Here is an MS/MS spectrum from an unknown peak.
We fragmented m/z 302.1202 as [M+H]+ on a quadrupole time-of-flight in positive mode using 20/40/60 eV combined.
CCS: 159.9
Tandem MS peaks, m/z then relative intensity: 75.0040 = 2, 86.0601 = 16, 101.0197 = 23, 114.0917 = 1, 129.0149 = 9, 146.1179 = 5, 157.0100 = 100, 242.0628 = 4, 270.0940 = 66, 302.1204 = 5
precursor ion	C14H18F2NO4+
fragments	270.0940 C13H14F2NO3+; 157.0100 C7H3F2O2+; 129.0149 C6H3F2O+; 101.0197 C5H3F2+; 86.0601 C4H8NO+
formula	C14H17F2NO4
groups	amide, phenol, methoxy, benzene ring, morpholine, aryl fluoride
smiles	COCCC1COCCN1C(=O)c1ccc(O)c(F)c1F
name	2,3-difluoro-4-[3-(2-methoxyethyl)morpholine-4-carbonyl]phenol
